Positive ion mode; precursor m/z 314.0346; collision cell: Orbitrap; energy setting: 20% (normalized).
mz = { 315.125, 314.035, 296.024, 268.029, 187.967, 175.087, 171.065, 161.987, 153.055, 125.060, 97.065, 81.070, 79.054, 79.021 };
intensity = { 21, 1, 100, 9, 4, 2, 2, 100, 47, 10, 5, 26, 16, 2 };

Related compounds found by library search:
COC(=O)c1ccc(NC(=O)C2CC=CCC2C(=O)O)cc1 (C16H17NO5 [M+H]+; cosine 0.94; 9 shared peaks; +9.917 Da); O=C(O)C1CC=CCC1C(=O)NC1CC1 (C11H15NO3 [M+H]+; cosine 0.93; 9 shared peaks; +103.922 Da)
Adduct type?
[M+H]+
Formula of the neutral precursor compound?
C14H13Cl2NO3
Precursor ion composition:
C14H14Cl2NO3+
Which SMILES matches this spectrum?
C1C=CCC(C(=O)Nc2cc(Cl)ccc2Cl)C1C(=O)O
